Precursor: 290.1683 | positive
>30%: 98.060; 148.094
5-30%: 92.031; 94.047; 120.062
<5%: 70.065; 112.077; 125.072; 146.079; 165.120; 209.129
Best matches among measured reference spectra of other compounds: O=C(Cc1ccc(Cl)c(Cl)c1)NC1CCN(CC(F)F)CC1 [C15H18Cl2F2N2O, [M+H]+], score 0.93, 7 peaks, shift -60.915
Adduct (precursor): [M+H]+
Possible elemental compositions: C10H22F3N3O3 (-1.0 ppm), C13H21F2N3O2 (+2.9 ppm), C16H20FN3O (+6.9 ppm), C12H23N3O5 (-9.5 ppm); 12 CHNOPSFCl formulas within 10 ppm
Candidate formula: C13H21F2N3O2
Q: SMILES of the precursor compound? C1(=O)CCCC(C(=O)NC2CCN(CC(F)F)CC2)N1
Which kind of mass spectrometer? Bruker timsTOF Pro 2
Energy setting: 40 eV
CCS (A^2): 167.2
